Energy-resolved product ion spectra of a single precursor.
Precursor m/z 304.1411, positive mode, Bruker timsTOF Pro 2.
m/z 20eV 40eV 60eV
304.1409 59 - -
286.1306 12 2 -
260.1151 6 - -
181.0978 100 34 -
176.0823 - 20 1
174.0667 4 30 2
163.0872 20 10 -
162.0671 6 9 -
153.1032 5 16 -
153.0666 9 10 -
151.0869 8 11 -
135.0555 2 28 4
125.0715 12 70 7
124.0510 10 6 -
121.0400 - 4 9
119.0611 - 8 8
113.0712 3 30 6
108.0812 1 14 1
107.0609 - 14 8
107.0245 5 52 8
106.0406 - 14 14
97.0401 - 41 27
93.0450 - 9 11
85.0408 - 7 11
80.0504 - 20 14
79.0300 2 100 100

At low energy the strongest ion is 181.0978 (C9H13N2O2+), but at high energy 79.0300 (C4H3N2+) outgrows it.
Which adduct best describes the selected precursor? [M+H]+. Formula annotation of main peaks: 286.1306 C14H16N5O2+, 181.0978 C9H13N2O2+, 176.0823 C9H10N3O+, 174.0667 C9H8N3O+, 163.0872 C9H11N2O+, 153.1032 C8H13N2O+, 151.0869 C8H11N2O+, 135.0555 C7H7N2O+. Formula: C14H17N5O3. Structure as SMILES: CCn1cc(OC2COCC2NC(=O)c2cnccn2)cn1.
